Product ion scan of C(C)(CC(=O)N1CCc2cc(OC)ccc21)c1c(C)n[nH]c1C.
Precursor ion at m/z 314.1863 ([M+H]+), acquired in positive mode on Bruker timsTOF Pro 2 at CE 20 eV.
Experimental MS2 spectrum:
    123.0922 -- 100 "C7H11N2+"
    150.0918 -- 24 "C9H12NO+"
    165.1029 -- 33 "C9H13N2O+"
    192.1029 -- 3 "C11H14NO2+"
    314.1863 -- 59 "C18H24N3O2+"
